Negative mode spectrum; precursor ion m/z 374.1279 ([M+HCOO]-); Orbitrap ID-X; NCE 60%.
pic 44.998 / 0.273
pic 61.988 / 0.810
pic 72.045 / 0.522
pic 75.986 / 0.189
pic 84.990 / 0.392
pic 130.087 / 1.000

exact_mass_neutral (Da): 329.1297. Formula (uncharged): C15H23NO5S. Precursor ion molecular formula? C16H24NO7S-. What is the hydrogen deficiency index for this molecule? 5.
